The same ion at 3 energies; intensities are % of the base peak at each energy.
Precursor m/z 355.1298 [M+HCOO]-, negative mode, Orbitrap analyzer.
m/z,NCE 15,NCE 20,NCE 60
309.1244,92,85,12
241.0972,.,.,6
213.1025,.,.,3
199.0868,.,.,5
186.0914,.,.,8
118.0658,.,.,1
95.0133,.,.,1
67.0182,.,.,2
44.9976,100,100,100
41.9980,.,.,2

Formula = C18H18N2O3
Smiles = C1CC1C(=O)Nc1ccc2c(c1)CN(C(=O)c1ccco1)CC2
